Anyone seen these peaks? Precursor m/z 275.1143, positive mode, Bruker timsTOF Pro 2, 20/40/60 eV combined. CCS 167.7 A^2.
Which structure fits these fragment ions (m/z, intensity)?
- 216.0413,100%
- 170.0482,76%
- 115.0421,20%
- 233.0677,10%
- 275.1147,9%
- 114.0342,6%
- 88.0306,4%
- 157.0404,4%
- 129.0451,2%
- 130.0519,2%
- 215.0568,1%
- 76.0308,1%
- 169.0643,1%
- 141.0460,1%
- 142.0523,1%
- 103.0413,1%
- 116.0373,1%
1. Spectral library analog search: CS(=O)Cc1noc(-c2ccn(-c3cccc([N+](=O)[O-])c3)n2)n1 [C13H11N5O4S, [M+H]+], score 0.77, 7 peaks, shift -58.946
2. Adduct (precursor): [M+H]+
3. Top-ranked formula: C13H14N4O3
4. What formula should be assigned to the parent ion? C13H15N4O3+
5. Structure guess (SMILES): C(=O)(NC(C)C)c1ccn(-c2ccc([N+](=O)[O-])cc2)n1
